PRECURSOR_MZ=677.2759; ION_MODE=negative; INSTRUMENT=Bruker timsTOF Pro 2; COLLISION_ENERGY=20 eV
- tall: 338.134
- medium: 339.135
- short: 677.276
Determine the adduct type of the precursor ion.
[2M-H]-
Elemental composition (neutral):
C13H20F3N3O4
